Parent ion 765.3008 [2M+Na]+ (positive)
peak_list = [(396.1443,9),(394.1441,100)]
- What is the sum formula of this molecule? C21H25NO3S
- Instrument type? Bruker timsTOF Pro 2
- Collision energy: 60 eV
- CCS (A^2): 275.5
